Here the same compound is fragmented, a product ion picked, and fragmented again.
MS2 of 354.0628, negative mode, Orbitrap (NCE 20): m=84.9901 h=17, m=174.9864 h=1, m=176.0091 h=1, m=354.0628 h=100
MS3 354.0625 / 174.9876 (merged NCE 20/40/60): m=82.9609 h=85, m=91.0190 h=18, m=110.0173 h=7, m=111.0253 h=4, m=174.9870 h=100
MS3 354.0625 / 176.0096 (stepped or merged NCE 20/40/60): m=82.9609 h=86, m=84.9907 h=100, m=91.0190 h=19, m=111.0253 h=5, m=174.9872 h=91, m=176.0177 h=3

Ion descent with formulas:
C13H15F3NO5S-, minus C6H12NO3S gives C7H3F3O2-
1. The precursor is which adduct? [M-H]-
2. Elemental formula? C13H16F3NO5S
3. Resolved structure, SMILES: COCC1CCN(S(=O)(=O)c2c(O)cccc2OC(F)(F)F)C1
4. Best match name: 2-{[3-(methoxymethyl)pyrrolidin-1-yl]sulfonyl}-3-(trifluoromethoxy)phenol
